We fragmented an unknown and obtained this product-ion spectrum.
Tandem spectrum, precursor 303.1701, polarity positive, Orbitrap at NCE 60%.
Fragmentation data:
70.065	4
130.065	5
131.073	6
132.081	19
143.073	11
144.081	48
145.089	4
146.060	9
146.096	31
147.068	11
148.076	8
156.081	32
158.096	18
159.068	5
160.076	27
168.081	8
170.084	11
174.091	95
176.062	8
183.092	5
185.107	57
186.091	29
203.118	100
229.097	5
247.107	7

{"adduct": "[M+H]+", "neutral_mass": "302.1630", "precursor_ion": "C17H23N2O3+", "fragments": "203.118 C12H15N2O+; 185.107 C12H13N2+; 174.091 C11H12NO+; 156.081 C11H10N+; 144.081 C10H10N+", "neutral_losses": "C5H8O2 (C5H8O2 (Boc group as isobutene + CO2)) to 203.118", "formula": "C17H22N2O3", "rdbe": "8", "groups": "ketone, carbamate, pyridine, piperidine", "smiles": "CC(C)(C)OC(=O)N1CCC2(CC1)Cc1ncccc1C2=O"}
